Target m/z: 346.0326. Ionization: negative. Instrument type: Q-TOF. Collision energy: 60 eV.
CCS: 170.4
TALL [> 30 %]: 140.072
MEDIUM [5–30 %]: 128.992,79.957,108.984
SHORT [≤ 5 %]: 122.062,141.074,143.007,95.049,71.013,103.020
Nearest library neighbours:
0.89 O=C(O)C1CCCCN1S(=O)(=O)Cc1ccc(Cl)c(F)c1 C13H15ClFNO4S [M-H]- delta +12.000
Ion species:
[M-H]-
Monoisotopic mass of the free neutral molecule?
347.0394
Formula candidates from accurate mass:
C14H15ClFNO4S (+1.3 ppm), C18H9F4NS (+2.0 ppm), C13H10N5O5P (-6.0 ppm), C10H11FN5O6P (-9.3 ppm); 110 CHNOPSFCl formulas within 10 ppm
Which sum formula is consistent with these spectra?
C14H15ClFNO4S
What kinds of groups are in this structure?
carboxylic acid; sulfonamide; benzene ring; pyrrolidine; aryl fluoride; aryl chloride
Which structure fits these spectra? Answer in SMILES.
O=C(O)C1CC2CCC1N2S(=O)(=O)Cc1ccc(Cl)c(F)c1
